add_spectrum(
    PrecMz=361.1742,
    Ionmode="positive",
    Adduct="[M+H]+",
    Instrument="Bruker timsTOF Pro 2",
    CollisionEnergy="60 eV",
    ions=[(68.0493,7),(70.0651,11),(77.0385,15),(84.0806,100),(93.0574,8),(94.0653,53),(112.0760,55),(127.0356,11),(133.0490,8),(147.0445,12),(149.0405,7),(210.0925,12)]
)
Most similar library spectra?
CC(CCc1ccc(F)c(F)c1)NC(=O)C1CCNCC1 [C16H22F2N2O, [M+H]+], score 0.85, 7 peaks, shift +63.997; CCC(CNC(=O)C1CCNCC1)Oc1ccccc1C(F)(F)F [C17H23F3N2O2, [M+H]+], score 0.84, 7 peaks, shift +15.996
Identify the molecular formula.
C17H23F3N2O3
Which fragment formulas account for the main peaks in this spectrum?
210.0925 C11H13FNO2+, 147.0445 C9H7O2+, 127.0356 C7H5F2+, 112.0760 C6H10NO+, 94.0653 C6H8N+, 84.0806 C5H10N+, 77.0385 C6H5+, 70.0651 C4H8N+
What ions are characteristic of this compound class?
84.0806 = tetrahydropyridinium (piperidine type), 77.0385 = phenyl
What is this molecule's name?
N-{2-hydroxy-3-[2-(trifluoromethyl)phenoxy]propyl}-N-methylpiperidine-4-carboxamide
Please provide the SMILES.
CN(CC(O)COc1ccccc1C(F)(F)F)C(=O)C1CCNCC1
